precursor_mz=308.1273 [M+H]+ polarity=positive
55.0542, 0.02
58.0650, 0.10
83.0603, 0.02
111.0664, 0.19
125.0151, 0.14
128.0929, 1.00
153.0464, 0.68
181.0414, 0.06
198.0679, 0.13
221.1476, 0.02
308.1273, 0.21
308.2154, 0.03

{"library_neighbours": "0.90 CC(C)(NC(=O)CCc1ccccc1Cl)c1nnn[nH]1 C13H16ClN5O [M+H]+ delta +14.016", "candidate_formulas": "C14H18ClN5O (+0.1 ppm), C11H21N3O5S (-0.5 ppm), C14H26ClNS2 (+1.6 ppm); 19 CHNOPSFCl formulas within 5 ppm", "formula": "C14H18ClN5O", "diagnostic_ions": "125.0151 = chlorobenzyl", "groups": "amide; benzene ring; aryl chloride", "smiles": "CC(Cc1ccccc1Cl)C(=O)NC(C)(C)c1nn[nH]n1", "name": "3-(2-chlorophenyl)-2-methyl-N-[2-(1H-1,2,3,4-tetrazol-5-yl)propan-2-yl]propanamide", "instrument": "Orbitrap ID-X", "collision_energy": "15% (normalized)"}
